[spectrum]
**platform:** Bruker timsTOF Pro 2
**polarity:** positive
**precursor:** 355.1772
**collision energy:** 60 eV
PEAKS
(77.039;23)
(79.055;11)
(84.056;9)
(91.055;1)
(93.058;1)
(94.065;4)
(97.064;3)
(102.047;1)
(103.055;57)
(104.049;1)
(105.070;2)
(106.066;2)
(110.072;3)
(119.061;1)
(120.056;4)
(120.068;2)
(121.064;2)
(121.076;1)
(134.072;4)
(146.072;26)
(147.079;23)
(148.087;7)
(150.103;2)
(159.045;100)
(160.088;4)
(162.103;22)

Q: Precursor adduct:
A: [M+H]+
Q: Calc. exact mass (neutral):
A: 354.1692
Q: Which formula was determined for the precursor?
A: C19H23N4O3+
Q: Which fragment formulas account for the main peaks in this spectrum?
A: 162.103 C9H12N3+, 159.045 C10H7O2+, 146.072 C8H8N3+, 103.055 C8H7+, 77.039 C6H5+
Q: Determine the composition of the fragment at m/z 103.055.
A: C8H7+
Q: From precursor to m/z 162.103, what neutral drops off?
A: C10H11NO3
Q: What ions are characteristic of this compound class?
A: 77.039 = phenyl
Q: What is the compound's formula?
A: C19H22N4O3
Q: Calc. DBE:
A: 11
Q: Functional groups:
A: amide; alcohol; benzene ring; furan
Q: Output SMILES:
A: Cc1ccc2oc(C(=O)NCC3CC(c4nncn4C)CC3O)cc2c1
